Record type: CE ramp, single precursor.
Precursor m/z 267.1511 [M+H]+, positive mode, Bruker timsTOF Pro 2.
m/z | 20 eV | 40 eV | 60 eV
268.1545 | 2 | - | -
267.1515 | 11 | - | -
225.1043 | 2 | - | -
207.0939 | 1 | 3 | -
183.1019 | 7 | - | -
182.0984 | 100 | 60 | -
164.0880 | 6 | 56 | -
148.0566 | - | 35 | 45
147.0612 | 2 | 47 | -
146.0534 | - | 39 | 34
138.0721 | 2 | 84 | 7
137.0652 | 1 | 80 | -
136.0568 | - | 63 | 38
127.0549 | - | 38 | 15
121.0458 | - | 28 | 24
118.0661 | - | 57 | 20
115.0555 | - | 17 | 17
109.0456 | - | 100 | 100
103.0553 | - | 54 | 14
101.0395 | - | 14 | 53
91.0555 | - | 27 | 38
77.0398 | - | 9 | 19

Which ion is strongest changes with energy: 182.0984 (C10H13FNO+) at the low end, 109.0456 (C7H6F+) at the high end.
1. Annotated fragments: 182.0984 C10H13FNO+; 164.0880 C10H11FN+; 148.0566 C9H7FN+; 147.0612 C10H8F+; 146.0534 C10H7F+; 138.0721 C8H9FN+; 137.0652 C8H8FN+; 136.0568 C8H7FN+
2. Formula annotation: C14H19FN2O2
3. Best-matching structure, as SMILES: CC(C)NC(=O)N1CCOC(c2cccc(F)c2)C1
